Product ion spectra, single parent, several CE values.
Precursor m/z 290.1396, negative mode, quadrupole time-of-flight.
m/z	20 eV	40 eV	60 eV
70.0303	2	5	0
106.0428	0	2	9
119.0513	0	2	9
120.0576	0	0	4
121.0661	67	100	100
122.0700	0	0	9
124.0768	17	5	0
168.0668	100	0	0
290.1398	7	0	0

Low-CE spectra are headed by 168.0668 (C8H10NO3-); high-CE spectra are headed by 121.0661 (C8H9O-).
Question: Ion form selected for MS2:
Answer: [M-H]-
Question: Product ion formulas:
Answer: 168.0668 C8H10NO3-; 124.0768 C7H10NO-; 121.0661 C8H9O-
Question: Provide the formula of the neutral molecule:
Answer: C16H21NO4
Question: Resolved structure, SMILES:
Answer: Cc1cccc(OCCC(=O)N2CCC(C(=O)O)C2)c1C
